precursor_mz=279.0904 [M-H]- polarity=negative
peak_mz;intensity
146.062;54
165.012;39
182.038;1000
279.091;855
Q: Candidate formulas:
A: C14H17ClN2O2 (-0.6 ppm), C10H15F3N4S (+2.6 ppm), C9H17ClF4N2O (+4.0 ppm), C7H13F5N4O2 (+6.5 ppm), C10H13ClN8 (+8.9 ppm); 29 CHNOPSFCl formulas within 10 ppm
Q: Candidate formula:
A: C14H17ClN2O2
Q: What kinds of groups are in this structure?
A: amide; lactam; benzene ring; aryl chloride
Q: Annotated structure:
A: CN1CC(NC(=O)CCc2cccc(Cl)c2)CC1=O
Q: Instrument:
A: Bruker timsTOF Pro 2
Q: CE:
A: 20/40 eV combined
Q: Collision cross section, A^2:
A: 170.0
